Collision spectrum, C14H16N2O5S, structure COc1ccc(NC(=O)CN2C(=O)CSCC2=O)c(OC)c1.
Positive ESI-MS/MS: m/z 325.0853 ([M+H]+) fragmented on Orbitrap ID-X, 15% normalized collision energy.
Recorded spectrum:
over 30%: [154.086 [C8H12NO2+]; 172.006 [C6H6NO3S+]]
5 to 30%: [144.011 [C5H6NO2S+]; 325.085 [C14H17N2O5S+]; 116.016 [C4H6NOS+]]
up to 5%: [307.074 [C14H15N2O4S+]]
